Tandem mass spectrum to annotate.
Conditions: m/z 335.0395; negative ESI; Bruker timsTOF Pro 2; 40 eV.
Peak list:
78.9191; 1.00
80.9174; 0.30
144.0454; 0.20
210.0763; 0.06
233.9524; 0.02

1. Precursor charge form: [M-H]-
2. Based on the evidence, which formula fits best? C15H17BrN2O2
3. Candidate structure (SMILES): O=C(Cc1c[nH]c2cccc(Br)c12)N(CCO)C1CC1
